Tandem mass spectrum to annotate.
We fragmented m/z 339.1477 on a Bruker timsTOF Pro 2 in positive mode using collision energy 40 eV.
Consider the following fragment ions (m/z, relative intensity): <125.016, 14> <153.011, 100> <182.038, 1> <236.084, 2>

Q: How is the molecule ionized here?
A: [M+H]+
Q: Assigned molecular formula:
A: C17H23ClN2O3
Q: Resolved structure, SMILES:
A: c1cc(Cl)c(C)cc1C(=O)N1CCC(N(CC)CC(=O)O)CC1
